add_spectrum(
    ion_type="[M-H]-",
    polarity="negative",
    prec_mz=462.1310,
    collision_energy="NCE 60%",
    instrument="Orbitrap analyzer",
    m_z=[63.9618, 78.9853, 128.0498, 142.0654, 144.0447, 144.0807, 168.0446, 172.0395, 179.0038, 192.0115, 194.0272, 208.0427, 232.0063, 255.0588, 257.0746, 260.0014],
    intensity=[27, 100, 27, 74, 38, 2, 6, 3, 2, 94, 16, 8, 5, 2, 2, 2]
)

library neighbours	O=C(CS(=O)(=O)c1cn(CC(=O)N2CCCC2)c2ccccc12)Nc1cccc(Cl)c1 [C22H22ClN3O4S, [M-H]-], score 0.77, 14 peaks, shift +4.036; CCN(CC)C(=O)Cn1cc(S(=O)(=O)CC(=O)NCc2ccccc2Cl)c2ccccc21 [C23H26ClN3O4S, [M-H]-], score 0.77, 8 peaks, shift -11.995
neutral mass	463.1377
candidate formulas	C17H35ClNO5PS2 (0.0 ppm), C22H23F2N3O4S (+1.2 ppm), C20H26ClF3N3O2P (-4.4 ppm), C24H24ClF2NO4 (+4.5 ppm), C15H29NO13S (+5.0 ppm); 145 CHNOPSFCl formulas within 5 ppm
formula	C22H23F2N3O4S
smiles	CCN(CC)C(=O)Cn1cc(S(=O)(=O)CC(=O)Nc2ccc(F)cc2F)c2ccccc21
